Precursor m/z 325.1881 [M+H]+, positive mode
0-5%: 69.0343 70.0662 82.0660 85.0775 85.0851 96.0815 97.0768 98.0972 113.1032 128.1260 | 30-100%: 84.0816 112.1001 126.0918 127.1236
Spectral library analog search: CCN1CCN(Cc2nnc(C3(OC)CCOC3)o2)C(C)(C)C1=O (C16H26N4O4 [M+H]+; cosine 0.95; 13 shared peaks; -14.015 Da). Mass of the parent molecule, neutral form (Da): 324.1798. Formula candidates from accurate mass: C12H25FN4O5 (-0.2 ppm), C15H24N4O4 (+3.3 ppm), C13H21FN8O (-4.4 ppm), C10H25ClN8O2 (+5.9 ppm), C17H28ClF3 (-7.2 ppm); 26 CHNOPSFCl formulas within 10 ppm. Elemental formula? C15H24N4O4. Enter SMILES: COC1(c2nnc(CN3CCN(C)C(=O)C3(C)C)o2)CCOC1. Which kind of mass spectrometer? Bruker timsTOF Pro 2. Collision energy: 60 eV. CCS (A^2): 182.0.
